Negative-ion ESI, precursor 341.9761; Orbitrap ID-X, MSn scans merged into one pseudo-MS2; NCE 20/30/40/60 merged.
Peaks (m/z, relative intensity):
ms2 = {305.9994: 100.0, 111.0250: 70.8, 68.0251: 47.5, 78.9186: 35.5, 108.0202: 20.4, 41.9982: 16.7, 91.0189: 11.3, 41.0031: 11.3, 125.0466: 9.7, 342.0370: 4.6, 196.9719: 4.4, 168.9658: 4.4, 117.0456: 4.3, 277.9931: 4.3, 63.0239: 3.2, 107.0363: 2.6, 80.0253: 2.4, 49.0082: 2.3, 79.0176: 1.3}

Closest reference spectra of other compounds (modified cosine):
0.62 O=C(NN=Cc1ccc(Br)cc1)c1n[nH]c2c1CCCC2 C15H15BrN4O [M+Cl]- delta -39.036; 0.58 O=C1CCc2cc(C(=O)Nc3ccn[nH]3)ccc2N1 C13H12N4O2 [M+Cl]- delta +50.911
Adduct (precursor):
[M+Cl]-
Mass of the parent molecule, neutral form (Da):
307.0069
Molecular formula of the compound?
C11H10BrN5O
Any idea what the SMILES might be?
O=C(Cn1cncn1)NN=Cc1cccc(Br)c1
